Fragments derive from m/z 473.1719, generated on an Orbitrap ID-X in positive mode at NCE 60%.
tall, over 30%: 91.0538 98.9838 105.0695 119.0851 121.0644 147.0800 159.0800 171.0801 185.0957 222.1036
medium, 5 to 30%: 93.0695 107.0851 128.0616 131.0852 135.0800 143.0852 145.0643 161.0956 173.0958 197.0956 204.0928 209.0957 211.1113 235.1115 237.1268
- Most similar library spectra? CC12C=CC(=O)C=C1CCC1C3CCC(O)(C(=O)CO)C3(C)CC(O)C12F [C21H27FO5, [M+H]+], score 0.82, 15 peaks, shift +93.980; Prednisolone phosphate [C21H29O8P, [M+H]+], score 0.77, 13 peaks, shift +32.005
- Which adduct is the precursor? [M+H]+
- Formula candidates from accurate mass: C16H33Cl2F3N4O2S (-1.5 ppm), C25H29FN2O2S2 (-1.7 ppm), C22H30FO8P (-3.4 ppm), C22H30ClF5OS (+4.3 ppm); 160 CHNOPSFCl formulas within 5 ppm
- Which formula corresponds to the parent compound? C22H30FO8P
- Which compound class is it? Lipids and lipid-like molecules > Steroids and steroid derivatives > Pregnane steroids
- Deduced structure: C12(F)C(O)CC3(C)C(CC(C)C3(O)C(=O)COP(=O)(O)O)C1CCC1=CC(=O)C=CC12C
